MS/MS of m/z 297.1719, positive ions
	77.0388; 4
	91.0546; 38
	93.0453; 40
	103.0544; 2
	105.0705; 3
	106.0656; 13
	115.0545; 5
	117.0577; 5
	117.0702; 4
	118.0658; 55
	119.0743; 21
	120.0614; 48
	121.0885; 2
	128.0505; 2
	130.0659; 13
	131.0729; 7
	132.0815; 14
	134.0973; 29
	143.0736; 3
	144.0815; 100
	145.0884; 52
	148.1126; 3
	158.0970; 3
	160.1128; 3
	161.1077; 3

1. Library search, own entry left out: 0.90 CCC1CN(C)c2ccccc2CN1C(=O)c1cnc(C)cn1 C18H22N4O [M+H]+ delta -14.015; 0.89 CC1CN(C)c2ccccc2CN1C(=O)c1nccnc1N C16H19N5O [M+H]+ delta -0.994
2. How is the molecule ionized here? [M+H]+
3. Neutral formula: C17H20N4O
4. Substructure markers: 91.0546 = benzyl/tropylium
5. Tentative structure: Cc1cnc(C(=O)N2Cc3ccccc3N(C)CC2C)cn1
6. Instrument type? Bruker timsTOF Pro 2
7. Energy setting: 60 eV
8. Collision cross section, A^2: 168.5
